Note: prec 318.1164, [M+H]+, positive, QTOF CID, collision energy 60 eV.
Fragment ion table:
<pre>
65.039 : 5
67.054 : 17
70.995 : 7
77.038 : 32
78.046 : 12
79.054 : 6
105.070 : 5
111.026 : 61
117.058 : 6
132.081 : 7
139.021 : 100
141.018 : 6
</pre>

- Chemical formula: C17H19NO3S
- Structure, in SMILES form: Cc1cc(C(=O)Nc2ccc(CC(C)C(=O)O)cc2)c(C)s1
